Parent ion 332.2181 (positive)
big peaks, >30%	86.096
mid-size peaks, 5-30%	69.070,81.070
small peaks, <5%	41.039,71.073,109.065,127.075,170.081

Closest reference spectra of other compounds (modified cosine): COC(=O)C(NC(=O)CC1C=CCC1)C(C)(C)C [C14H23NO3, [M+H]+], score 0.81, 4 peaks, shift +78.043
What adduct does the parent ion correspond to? [M+H]+
Monoisotopic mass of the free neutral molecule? 331.2107
Determine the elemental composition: C15H29N3O5
State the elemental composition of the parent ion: C15H30N3O5+
State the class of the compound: Organooxygen compounds / Alcohols and polyols
Proposed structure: CNC(=O)C(NC(=O)C(CC(C)C)C(O)C(=O)NO)C(C)(C)C
Putative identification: Marimastat
Instrument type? Orbitrap ID-X
Energy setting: NCE 60%
